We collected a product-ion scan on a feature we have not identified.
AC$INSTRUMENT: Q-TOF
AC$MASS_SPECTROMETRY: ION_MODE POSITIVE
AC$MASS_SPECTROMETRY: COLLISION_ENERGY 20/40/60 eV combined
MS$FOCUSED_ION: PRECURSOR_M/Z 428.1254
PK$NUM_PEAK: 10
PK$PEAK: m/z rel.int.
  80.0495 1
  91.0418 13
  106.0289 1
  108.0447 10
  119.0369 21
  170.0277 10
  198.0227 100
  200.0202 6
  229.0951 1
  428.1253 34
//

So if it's [M+H]+, the molecule itself is 428.1254 - 1.0073 = 427.1181 Da.
Taking C19H20F3N3O3S from the 223 candidates at 10 ppm (+0.9 ppm error, RDBE 10).
How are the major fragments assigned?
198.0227 C8H8NO3S+, loss of C11H13F3N2
119.0369 C7H5NO+, loss of C12H16F3N2O2S
91.0418 C6H5N+, loss of C13H16F3N2O3S
Final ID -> O=S(C)(=O)Nc1cccc(C(=O)N2CCN(c3cccc(C(F)(F)F)c3)CC2)c1 | C19H20F3N3O3S
